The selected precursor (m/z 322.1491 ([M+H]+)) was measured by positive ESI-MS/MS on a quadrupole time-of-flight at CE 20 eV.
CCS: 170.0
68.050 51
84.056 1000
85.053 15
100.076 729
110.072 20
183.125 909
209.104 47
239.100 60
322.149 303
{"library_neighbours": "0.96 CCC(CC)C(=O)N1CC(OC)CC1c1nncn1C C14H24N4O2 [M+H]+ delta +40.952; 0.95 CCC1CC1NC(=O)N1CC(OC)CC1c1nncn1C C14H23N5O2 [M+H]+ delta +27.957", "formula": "C12H18F3N5O2", "precursor_ion": "C12H19F3N5O2+", "fragments": "239.100 C9H14F3N2O2+; 100.076 C5H10NO+; 84.056 C3H6N3+", "smiles": "COC1CC(c2nncn2C)N(C(=O)NC(C)C(F)(F)F)C1"}
